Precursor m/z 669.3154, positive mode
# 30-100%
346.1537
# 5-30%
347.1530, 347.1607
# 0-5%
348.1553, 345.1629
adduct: [2M+Na]+
neutral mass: 323.1634
formula: C19H21N3O2
fragments: 346.1537 C19H21N3NaO2+
instrument: Bruker timsTOF Pro 2
collision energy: 40 eV
ccs: 274.5
